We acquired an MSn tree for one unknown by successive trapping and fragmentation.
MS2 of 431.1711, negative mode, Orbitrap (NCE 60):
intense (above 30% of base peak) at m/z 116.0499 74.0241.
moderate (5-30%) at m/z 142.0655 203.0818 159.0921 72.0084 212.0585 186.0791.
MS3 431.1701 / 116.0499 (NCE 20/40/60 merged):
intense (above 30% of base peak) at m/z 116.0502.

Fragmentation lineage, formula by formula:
C24H23N4O4-, minus C16H17N3O4 gives C8H6N-
Adduct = [M-H]-
Formula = C24H24N4O4
Smiles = COc1ccc(-c2n[nH]c(C)c2CC(=O)NC(Cc2c[nH]c3ccccc23)C(=O)O)cc1
Name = (2S)-3-(1H-Indol-3-YL)-2-((2-(3-(4-methoxyphenyl)-5-methyl-1H-pyrazol-4-YL)acetyl)amino)propanoic acid
